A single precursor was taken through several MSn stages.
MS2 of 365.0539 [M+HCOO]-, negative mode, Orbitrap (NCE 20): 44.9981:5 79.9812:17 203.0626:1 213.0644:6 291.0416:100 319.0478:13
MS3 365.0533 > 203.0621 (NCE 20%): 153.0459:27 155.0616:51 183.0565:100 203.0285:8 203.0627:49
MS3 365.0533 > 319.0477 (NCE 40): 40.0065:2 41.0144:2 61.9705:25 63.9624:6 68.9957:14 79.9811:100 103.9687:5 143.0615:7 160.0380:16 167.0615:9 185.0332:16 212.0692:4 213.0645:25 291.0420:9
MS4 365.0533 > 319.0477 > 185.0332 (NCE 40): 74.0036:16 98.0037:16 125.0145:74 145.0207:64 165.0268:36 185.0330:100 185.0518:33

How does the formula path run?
C12H12F3N4O4S- -(CH2O2)-> C11H10F3N4O2S-
Question: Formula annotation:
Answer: C11H11F3N4O2S
Question: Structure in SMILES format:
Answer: NS(=O)(=O)CCc1cn(-c2ccccc2C(F)(F)F)nn1
